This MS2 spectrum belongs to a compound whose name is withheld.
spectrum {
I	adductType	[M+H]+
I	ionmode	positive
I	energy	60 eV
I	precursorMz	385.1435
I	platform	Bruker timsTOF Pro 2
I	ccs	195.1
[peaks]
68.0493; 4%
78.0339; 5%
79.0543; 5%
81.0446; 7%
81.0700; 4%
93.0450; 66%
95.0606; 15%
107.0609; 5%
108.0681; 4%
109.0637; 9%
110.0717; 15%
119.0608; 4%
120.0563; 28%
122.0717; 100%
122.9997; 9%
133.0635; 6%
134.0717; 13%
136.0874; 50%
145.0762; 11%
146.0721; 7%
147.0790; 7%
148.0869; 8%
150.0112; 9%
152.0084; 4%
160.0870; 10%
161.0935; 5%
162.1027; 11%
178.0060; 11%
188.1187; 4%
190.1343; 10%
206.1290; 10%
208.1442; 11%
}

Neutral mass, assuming [M+H]+: 385.1435 - 1.0073 = 384.1362 Da.
Of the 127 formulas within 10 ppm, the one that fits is C20H21ClN4O2 (+2.4 ppm, RDBE 12).
Main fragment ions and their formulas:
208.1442 C11H18N3O+, loss of C9H4ClNO
178.0060 C9H5ClNO+, loss of C11H17N3O
145.0762 C9H9N2+, loss of C11H13ClN2O2
136.0874 C7H10N3+, loss of C13H12ClNO2
134.0717 C7H8N3+, loss of C13H14ClNO2
122.0717 C6H8N3+, loss of C14H14ClNO2
120.0563 C6H6N3+, loss of C14H16ClNO2
95.0606 C5H7N2+, loss of C15H15ClN2O2
93.0450 C5H5N2+, loss of C15H17ClN2O2
Substructures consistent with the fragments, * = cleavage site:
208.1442 *Nc1cccnc1N1CCC(CO)CC1
178.0060 *C(=O)c1cc2ccc(Cl)cc2[nH]1
95.0606 *Nc1cccnc1*
93.0450 *Nc1cccnc1*
The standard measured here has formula C20H21ClN4O2 and structure c1ccc(NC(=O)c2cc3ccc(Cl)cc3[nH]2)c(N2CCC(CO)CC2)n1.
